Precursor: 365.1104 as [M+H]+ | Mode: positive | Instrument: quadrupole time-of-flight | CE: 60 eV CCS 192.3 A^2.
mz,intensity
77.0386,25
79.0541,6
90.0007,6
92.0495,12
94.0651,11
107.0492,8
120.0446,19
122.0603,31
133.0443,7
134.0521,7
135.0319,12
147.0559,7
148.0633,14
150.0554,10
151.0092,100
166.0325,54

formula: C16H20N4O2S2
groups: amide, methoxy, aniline nitrogen, thioether, benzene ring
smiles: COc1ccccc1Nc1nnc(SCC(=O)NC2CCCC2)s1
name: N-cyclopentyl-2-({5-[(2-methoxyphenyl)amino]-1,3,4-thiadiazol-2-yl}sulfanyl)acetamide
